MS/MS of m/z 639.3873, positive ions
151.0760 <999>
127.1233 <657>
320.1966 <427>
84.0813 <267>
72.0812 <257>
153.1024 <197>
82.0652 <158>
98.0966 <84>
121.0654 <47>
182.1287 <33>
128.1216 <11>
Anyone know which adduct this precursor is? [2M+H]+
Which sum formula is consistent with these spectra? C17H25N3O3
Assigned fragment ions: 320.1966 C17H26N3O3+, 151.0760 C9H11O2+, 127.1233 C7H15N2+
Which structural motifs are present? methoxy; tertiary amine; urea; benzene ring; piperidine
Annotated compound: N-[(2,4-dimethoxyphenyl)methyl]-1,4-diazabicyclo[3.2.2]nonane-4-carboxamide
Q: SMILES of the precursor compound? COc1ccc(CNC(=O)N2CCN3CCC2CC3)c(OC)c1
Which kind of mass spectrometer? Bruker timsTOF Pro 2
Energy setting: 60 eV
CCS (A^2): 253.8
